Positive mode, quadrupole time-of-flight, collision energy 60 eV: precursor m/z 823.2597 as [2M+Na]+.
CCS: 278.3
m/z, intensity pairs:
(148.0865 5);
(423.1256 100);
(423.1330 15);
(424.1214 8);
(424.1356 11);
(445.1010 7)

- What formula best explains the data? C20H18F2N4O3
- Notes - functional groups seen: amide; benzene ring; pyrazole; aryl fluoride
- Molecular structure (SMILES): c1c(C(=O)NCCNC(=O)c2nn(-c3ccc(F)cc3)cc2O)ccc(C)c1F
